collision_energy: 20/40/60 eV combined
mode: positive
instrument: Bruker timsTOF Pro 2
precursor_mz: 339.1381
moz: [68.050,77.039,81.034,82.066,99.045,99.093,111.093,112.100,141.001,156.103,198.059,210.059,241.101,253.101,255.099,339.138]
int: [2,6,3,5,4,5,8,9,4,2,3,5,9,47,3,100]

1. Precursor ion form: [M+H]+
2. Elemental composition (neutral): C16H22N2O4S
3. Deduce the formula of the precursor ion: C16H23N2O4S+
4. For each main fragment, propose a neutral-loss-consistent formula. 253.101 C12H17N2O2S+; 241.101 C11H17N2O2S+; 210.059 C10H12NO2S+; 112.100 C6H12N2+; 111.093 C6H11N2+; 99.093 C5H11N2+; 82.066 C5H8N+; 77.039 C6H5+
5. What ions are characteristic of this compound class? 77.039 = phenyl
6. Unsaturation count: 7
7. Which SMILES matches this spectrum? O=C(O)C1(CN2CCCN(S(=O)(=O)c3ccccc3)CC2)CC1
